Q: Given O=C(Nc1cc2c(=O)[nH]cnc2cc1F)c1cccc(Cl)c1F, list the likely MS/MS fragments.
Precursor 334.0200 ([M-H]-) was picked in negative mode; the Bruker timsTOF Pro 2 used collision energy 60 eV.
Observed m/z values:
204.022; 100 | 177.034; 65 | 133.020; 60 "C7H2FN2-" | 157.027; 45 | 278.038; 38 "C15H5FN3O2-" | 207.036; 25 | 131.024; 20 | 150.023; 19 | 258.031; 13 "C15H4N3O2-" | 235.031; 13 | 314.014; 12 "C15H6ClFN3O2-" | 161.015; 12 "C8H2FN2O-"
Ion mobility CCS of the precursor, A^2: 169.4
